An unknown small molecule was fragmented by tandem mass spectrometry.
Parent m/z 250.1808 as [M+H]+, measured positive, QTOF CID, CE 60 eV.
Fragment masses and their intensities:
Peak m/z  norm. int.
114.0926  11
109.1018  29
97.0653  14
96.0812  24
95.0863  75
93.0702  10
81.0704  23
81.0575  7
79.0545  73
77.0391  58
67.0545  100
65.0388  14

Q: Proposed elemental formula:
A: C15H23NO2
Q: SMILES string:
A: O=C(CC1CC2CCC1C2)NC1CC2CCC1O2
